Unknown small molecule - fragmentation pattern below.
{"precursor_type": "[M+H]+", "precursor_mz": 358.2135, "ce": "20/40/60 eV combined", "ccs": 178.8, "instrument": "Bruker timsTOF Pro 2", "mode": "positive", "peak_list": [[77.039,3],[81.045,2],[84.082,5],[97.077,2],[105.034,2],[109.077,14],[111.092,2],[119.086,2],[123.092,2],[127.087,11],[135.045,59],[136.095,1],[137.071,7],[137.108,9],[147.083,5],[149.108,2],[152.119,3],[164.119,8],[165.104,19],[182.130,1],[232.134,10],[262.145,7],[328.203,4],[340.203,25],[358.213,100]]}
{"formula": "C20H27N3O3", "smiles": "CCn1ccnc1C1OCCC1NC(C)CCc1ccc2c(c1)OCO2"}
